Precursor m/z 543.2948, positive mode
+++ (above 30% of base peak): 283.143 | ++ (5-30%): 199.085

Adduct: [2M+Na]+
Neutral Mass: 260.1525
Formula: C15H20N2O2
Precursor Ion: C30H40N4NaO4+
Smiles: CC(C)c1ccc(C(=O)N2CCC23CCOC3)nc1
Name: 1-[5-(propan-2-yl)pyridine-2-carbonyl]-6-oxa-1-azaspiro[3.4]octane
Instrument: Bruker timsTOF Pro 2
Collision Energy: 40 eV
Ccs: 241.4
